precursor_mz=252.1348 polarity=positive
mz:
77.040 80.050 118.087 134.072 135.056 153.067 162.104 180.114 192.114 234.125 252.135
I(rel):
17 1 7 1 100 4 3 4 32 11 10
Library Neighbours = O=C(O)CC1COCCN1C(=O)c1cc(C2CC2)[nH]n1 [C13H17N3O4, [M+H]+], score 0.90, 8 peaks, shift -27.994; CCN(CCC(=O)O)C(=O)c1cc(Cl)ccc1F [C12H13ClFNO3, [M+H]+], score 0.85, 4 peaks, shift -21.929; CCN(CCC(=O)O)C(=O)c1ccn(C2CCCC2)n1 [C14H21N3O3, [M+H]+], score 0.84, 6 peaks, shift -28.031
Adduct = [M+H]+
Neutral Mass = 251.1270
Formula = C12H17N3O3
Neutral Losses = H2O (water) to 234.125; C2H4O2 (acetic acid) to 192.114
Smiles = CCN(CCC(=O)O)C(=O)c1cc(C2CC2)[nH]n1
Instrument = Bruker timsTOF Pro 2
Collision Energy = stepped 20/40/60 eV
Ccs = 157.2
